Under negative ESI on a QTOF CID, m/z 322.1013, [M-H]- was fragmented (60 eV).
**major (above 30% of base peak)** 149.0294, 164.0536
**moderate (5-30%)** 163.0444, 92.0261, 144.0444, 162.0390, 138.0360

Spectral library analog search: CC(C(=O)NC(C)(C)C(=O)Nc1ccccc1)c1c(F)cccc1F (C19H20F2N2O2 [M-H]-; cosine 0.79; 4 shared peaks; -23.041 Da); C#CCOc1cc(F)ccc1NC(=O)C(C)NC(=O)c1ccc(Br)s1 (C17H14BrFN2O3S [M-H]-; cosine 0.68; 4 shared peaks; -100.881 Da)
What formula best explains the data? C15H15F2N3O3
Name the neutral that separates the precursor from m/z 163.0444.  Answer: C6H8FN2O2
Compound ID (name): ethyl 5-[2-(2,6-difluorophenyl)propanamido]-1H-pyrazole-3-carboxylate
Give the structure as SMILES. CC(C(=O)Nc1cc(C(=O)OCC)n[nH]1)c1c(F)cccc1F
